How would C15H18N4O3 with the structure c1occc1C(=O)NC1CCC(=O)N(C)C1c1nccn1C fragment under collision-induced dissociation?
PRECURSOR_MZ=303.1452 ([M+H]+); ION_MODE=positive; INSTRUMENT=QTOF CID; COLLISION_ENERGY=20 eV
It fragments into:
83.061:8 95.014:7 109.077:2 191.082:3 191.130:14 192.114:53 221.093:12 272.104:32 285.135:19 303.146:100
